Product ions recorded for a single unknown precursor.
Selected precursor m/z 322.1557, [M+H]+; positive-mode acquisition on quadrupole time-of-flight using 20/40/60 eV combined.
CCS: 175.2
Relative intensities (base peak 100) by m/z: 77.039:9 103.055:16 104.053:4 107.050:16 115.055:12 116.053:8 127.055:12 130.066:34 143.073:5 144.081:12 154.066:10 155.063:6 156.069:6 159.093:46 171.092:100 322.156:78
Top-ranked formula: C19H19N3O2
Please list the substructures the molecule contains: amide; phenol; benzene ring; pyrazole
SMILES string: Cn1cc(CNC(=O)Cc2cccc(O)c2)c(-c2ccccc2)n1
Assigned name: 2-(3-hydroxyphenyl)-N-[(1-methyl-3-phenyl-1H-pyrazol-4-yl)methyl]acetamide
